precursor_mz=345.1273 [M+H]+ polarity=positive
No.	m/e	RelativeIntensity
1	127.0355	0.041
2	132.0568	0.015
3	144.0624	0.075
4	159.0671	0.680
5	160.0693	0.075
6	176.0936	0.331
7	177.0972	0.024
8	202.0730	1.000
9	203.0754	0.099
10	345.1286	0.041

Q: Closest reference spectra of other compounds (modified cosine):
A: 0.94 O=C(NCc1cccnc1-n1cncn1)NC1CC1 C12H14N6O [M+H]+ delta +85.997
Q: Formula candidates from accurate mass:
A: C14H23ClF2O5 (-0.5 ppm), C16H14F2N6O (+0.9 ppm), C12H20ClF3N4O2 (-7.7 ppm), C13H24ClF2N2O2P (-9.2 ppm); 82 CHNOPSFCl formulas within 10 ppm
Q: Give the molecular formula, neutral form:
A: C16H14F2N6O
Q: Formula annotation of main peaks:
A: 202.0730 C9H8N5O+; 176.0936 C8H10N5+; 159.0671 C8H7N4+; 144.0624 C7H8F2N+; 127.0355 C7H5F2+
Q: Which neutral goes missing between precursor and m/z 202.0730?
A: C7H7F2N
Q: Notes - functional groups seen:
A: urea; benzene ring; pyridine; aryl fluoride
Q: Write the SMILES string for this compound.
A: O=C(NCc1cc(F)ccc1F)NCc1cccnc1-n1cncn1
Q: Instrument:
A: Bruker timsTOF Pro 2
Q: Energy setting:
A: 20 eV
Q: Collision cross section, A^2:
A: 169.9
